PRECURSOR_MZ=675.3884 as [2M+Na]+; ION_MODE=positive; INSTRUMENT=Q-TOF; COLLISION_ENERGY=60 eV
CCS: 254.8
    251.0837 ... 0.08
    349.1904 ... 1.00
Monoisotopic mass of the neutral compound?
326.1994
Suggest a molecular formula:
C20H26N2O2
Does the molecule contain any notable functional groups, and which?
amide, alcohol, benzene ring, piperidine
Any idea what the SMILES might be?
Cc1ccc(C(=O)N2CCCC(CO)(Cc3ccccc3)C2)n1C
